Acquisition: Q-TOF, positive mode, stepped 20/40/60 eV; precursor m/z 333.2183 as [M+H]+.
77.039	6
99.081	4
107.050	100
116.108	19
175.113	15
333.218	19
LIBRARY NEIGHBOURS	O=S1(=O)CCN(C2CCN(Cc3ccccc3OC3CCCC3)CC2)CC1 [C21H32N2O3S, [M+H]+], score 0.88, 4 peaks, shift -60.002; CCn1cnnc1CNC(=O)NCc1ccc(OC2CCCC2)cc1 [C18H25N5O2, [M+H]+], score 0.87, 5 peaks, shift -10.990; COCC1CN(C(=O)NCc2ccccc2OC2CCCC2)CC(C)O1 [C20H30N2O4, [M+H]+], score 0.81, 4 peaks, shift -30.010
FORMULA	C19H28N2O3
FRAGMENTS	175.113 C12H15O+, 116.108 C6H14NO+, 107.050 C7H7O+, 99.081 C6H11O+, 77.039 C6H5+
SMILES	CC(NC(=O)NCc1ccc(OC2CCCC2)cc1)C1CCOC1
NAME	1-{[4-(cyclopentyloxy)phenyl]methyl}-3-[1-(oxolan-3-yl)ethyl]urea
